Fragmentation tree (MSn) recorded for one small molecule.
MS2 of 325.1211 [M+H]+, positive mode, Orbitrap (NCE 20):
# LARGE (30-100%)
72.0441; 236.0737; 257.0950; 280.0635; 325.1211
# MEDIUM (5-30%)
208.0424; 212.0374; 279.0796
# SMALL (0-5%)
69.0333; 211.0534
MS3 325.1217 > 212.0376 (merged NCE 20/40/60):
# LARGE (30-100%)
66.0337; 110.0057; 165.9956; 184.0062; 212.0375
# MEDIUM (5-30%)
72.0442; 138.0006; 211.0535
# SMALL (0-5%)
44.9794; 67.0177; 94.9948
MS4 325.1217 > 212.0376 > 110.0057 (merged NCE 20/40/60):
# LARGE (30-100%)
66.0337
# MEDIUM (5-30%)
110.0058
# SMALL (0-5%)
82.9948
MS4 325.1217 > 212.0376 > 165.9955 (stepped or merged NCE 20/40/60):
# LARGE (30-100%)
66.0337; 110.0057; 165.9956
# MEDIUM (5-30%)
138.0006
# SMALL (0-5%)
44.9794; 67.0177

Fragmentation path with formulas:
C15H21N2O4S+ -(C6H11NO)-> C9H10NO3S+ -(C2H6O)-> C7H4NO2S+
1. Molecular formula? C15H20N2O4S
2. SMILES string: O(CC)C(=O)c1c(NC(=O)C2CC2)sc(C(=O)N(C)C)c1C
